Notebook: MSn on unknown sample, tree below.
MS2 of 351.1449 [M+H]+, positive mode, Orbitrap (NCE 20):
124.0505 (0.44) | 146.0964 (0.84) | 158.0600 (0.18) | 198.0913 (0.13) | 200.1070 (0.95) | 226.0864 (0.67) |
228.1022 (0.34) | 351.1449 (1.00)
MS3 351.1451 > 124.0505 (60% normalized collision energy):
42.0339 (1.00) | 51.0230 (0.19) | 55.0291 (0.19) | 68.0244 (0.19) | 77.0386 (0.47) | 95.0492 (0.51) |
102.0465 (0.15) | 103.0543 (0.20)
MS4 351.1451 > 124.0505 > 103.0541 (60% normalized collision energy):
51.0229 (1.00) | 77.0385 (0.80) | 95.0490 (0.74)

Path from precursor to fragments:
C19H19N4O3+ -(C14H13NO2)-> C5H6N3O+
{"formula": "C19H18N4O3", "smiles": "o1cc(-c2noc(C3CC(=O)N(c4ccc5c(c4)CCC5)C3)n2)nc1C"}
